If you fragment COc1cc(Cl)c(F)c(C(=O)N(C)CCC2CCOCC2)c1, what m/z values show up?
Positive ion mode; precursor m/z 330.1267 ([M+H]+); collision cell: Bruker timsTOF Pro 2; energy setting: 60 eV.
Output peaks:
75.0232,25
95.0298,100 <C6H4F+>
96.0372,73 <C6H5F+>
111.0008,26
131.0069,43 <C6H5ClF+>
143.9778,95 <C6H2ClFO+>
159.0018,67 <C7H5ClFO+>
186.9961,83 <C8H5ClFO2+>
CCS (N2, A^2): 197.7
